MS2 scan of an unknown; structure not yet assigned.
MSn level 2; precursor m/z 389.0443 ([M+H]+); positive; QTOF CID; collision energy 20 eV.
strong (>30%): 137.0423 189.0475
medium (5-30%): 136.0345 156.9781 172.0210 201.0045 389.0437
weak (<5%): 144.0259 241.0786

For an [M+H]+ ion, the uncharged species has mass 389.0443 - 1.0073 = 388.0370 Da.
236 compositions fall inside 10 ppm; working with C15H14F2N2O4S2 (+1.9 ppm; RDBE 9).
Major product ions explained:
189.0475 C7H7F2N2O2+, loss of C8H8O2S2
156.9781 C6H5OS2+, loss of C9H10F2N2O3
137.0423 C8H9S+, loss of C7H6F2N2O4S
136.0345 C8H8S+, loss of C7H7F2N2O4S
Putative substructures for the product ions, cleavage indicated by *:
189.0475 *NC(=O)c1ccc(OC(F)F)cn1
Record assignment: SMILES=CC1CC(NC(=O)c2ccc(OC(F)F)cn2)c2ccsc2S1(=O)=O; formula=C15H14F2N2O4S2
